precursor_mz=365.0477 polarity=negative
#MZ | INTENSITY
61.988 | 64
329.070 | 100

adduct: [M+Cl]-
neutral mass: 330.0787
candidate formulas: C12H18ClF3N2OS (+0.8 ppm), C15H14N4O3S (-1.1 ppm), C10H17F2N2O6P (-2.8 ppm), C9H16ClF5N2O3 (+4.1 ppm), C12H15FN4O4S (-4.6 ppm); 41 CHNOPSFCl formulas within 5 ppm
formula: C15H14N4O3S
fragments: 329.070 C15H13N4O3S-
neutral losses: ClH (hydrogen chloride) to 329.070
smiles: Cn1c(=O)c2cc(C(=O)NCc3cccnc3)sc2n(C)c1=O
instrument: Orbitrap ID-X
collision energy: 15% (normalized)
